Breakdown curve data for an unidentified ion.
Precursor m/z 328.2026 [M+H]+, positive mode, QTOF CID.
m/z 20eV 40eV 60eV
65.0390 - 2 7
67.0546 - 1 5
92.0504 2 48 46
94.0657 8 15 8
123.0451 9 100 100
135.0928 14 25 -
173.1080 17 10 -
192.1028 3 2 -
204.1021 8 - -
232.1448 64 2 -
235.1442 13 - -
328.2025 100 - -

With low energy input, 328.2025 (C19H26N3O2+) is the prominent product ion; with high energy input, 123.0451 (C7H7O2+) is.
1. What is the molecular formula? C19H25N3O2
2. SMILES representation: Cc1cc(C)c(C(=O)N2CCC(CN(C)Cc3cccnc3)C2)o1
3. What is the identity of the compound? {[1-(3,5-dimethylfuran-2-carbonyl)pyrrolidin-3-yl]methyl}(methyl)[(pyridin-3-yl)methyl]amine
